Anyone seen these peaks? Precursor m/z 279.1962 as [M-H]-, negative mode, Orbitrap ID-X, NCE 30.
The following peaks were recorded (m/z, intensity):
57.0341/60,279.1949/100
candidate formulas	C15H30F2S (-0.5 ppm), C17H28O3 (-1.3 ppm), C12H29ClN4O (+1.7 ppm), C11H29N4O2P (+2.4 ppm), C10H25FN6O2 (+4.2 ppm); 6 CHNOPSFCl formulas within 5 ppm
formula	C17H28O3
precursor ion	C17H27O3-
groups	carboxylic acid, alcohol
smiles	CCC(O)CC1C(C)=CC2CCCCC2C1(C)C(=O)O
